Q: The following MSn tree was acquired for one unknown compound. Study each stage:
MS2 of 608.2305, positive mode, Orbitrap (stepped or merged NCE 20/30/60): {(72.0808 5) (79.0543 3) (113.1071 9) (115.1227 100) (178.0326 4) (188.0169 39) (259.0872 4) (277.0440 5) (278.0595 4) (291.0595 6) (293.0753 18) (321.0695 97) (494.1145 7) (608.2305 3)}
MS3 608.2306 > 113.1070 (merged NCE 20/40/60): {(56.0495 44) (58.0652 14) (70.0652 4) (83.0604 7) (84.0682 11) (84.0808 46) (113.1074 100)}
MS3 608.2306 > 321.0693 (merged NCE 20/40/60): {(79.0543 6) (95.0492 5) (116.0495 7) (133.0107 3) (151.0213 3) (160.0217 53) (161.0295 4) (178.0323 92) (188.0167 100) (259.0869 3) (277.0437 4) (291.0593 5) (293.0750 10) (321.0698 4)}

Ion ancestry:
C32H33F3N5O2S+ -(C26H20F3N3O2S)-> C6H13N2+
C32H33F3N5O2S+ -(C14H20F3N3)-> C18H13N2O2S+
adduct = [M+H]+
formula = C32H32F3N5O2S
name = ALW-II-41-27
smiles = CCN1CCN(Cc2ccc(NC(=O)c3ccc(C)c(NC(=O)c4cncc(-c5cccs5)c4)c3)cc2C(F)(F)F)CC1
